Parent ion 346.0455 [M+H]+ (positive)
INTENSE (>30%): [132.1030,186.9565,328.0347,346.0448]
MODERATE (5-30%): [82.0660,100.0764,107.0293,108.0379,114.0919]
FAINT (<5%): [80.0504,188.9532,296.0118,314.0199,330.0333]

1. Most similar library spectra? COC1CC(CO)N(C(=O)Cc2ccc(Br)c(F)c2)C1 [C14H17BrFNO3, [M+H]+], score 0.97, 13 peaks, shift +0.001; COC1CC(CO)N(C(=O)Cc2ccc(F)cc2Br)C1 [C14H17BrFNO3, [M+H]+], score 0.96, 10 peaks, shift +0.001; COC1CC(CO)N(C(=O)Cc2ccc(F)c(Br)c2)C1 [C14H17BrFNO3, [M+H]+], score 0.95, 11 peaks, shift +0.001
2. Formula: C14H17BrFNO3
3. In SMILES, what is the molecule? COC1CC(CO)N(C(=O)Cc2cc(F)ccc2Br)C1
4. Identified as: 2-(2-bromo-5-fluorophenyl)-1-[(2S,4S)-2-(hydroxymethyl)-4-methoxypyrrolidin-1-yl]ethan-1-one
5. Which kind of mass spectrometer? Bruker timsTOF Pro 2
6. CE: stepped 20/40/60 eV
7. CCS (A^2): 164.6
